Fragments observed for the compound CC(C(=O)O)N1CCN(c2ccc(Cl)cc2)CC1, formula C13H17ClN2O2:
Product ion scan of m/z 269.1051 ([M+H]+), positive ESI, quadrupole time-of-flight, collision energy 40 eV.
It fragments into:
154.0424   100% "C8H9ClN+" / 84.0811   26% "C5H10N+" / 166.0425   21% "C9H9ClN+" / 138.0108   20% "C7H5ClN+" / 194.0614   17% / 119.0730   16% "C8H9N+" / 118.0655   13% "C8H8N+" / 223.0996   13% "C12H16ClN2+" / 70.0651   7% "C4H8N+" / 110.9992   3% "C6H4Cl+" / 188.1314   3% "C12H16N2+" / 208.0765   3% "C11H13ClN2+" / 180.0592   2% "C10H11ClN+" / 130.0661   2% "C9H8N+" / 179.0382   2% "C9H8ClN2+"
CCS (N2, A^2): 162.3
